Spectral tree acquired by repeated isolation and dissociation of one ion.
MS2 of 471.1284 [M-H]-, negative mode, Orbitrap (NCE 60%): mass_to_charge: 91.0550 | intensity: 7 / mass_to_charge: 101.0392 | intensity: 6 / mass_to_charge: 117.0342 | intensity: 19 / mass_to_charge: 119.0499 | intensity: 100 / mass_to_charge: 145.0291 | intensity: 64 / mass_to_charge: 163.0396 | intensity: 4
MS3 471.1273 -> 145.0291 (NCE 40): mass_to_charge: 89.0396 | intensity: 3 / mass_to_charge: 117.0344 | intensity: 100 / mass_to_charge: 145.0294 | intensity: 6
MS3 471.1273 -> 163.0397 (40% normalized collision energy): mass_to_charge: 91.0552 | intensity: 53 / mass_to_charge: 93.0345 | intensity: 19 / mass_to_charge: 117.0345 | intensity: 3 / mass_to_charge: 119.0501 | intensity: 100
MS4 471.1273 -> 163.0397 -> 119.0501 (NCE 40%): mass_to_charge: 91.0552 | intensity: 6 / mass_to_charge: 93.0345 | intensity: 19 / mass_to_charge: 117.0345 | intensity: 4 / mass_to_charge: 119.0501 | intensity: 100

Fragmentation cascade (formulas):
C24H23O10- -(C15H18O8)-> C9H5O2-
C24H23O10- -(C15H16O7)-> C9H7O3- -(CO2)-> C8H7O-
FORMULA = C24H24O10
SMILES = c1ccc(C=C(OC2OC(COC(=O)C=Cc3ccc(O)cc3)C(O)C(O)C2O)C(=O)O)cc1
